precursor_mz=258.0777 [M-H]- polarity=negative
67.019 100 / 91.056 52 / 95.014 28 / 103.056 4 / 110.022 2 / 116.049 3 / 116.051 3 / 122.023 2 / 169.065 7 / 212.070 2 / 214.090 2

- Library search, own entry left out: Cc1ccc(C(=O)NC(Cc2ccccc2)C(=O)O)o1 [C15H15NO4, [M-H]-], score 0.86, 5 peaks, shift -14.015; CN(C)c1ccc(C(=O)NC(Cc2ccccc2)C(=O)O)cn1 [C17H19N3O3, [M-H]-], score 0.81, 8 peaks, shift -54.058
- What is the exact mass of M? 259.0845
- Formulas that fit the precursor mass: C14H13NO4 (+2.0 ppm), C15H14FNS (+7.2 ppm), C7H10FN7O3 (+8.0 ppm); 21 CHNOPSFCl formulas within 10 ppm
- What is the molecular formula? C14H13NO4
- Moieties: carboxylic acid; amide; benzene ring; furan
- Which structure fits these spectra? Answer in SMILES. O=C(O)C(Cc1ccccc1)NC(=O)c1ccco1
- Instrument: Bruker timsTOF Pro 2
- Energy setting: 40 eV
- Collision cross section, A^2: 160.2
